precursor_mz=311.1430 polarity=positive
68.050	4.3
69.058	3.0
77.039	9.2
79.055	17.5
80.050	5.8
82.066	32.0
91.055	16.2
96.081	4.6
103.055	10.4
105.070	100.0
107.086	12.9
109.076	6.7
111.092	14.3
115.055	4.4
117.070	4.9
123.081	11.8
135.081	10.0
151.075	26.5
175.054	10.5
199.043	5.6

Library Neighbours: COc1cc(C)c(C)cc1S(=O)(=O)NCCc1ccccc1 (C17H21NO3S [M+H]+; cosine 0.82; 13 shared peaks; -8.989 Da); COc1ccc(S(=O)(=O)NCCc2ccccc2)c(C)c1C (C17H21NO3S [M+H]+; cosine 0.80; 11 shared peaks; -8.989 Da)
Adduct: [M+H]+
Formula: C15H22N2O3S
Fragments: 105.070 C8H9+, 82.066 C5H8N+, 79.055 C6H7+
Diagnostic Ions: 77.039 = phenyl
Groups: methoxy; secondary amine; sulfonamide; benzene ring; pyrrolidine
Smiles: COc1cc(C)cc(C)c1S(=O)(=O)N1CCC2CNCC21
Name: (3aS,6aS)-1-(2-methoxy-4,6-dimethylbenzenesulfonyl)-octahydropyrrolo[2,3-c]pyrrole
Instrument: Bruker timsTOF Pro 2
Collision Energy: 40 eV
Ccs: 170.1
